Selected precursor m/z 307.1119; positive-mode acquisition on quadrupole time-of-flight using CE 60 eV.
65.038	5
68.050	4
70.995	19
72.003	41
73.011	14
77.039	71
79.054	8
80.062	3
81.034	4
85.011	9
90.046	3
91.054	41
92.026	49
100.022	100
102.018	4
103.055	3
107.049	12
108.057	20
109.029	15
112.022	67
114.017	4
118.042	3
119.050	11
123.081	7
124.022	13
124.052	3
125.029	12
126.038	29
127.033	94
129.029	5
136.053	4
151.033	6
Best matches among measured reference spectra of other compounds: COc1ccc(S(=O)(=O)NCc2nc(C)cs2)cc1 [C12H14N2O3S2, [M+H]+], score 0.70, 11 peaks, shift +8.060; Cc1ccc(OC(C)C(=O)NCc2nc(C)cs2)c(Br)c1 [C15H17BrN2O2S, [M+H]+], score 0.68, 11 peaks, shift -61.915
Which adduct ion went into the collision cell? [M+H]+
Formula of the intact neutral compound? C15H18N2O3S
MS2 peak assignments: 127.033 C5H7N2S+; 112.022 C5H6NS+; 100.022 C4H6NS+; 92.026 C6H4O+; 77.039 C6H5+
Which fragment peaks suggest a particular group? 77.039 = phenyl
Functional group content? amide, methoxy, benzene ring, thiazole
Write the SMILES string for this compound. COc1ccc(OC(C)C(=O)NCc2nc(C)cs2)cc1
